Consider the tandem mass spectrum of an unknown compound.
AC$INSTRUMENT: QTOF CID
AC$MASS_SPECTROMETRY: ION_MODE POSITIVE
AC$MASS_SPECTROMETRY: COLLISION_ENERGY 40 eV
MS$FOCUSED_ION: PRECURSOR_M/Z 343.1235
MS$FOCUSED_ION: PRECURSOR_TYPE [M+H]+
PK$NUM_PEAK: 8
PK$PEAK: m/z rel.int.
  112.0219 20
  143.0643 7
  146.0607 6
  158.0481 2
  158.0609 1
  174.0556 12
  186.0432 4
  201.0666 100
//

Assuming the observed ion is [M+H]+, M is 343.1235 - 1.0073 = 342.1162 Da.
Mass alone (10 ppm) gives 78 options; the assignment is C17H18N4O2S, error +3.4 ppm, RDBE 11.
Subformula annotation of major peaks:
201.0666 C11H9N2O2+, loss of C6H10N2S
186.0432 C10H6N2O2+, loss of C7H13N2S
143.0643 C6H11N2S+, loss of C11H8N2O2
112.0219 C5H6NS+, loss of C12H13N3O2
Answer: C17H18N4O2S, COc1ccc(-c2n[nH]cc2C(=O)N(C)Cc2csc(C)n2)cc1
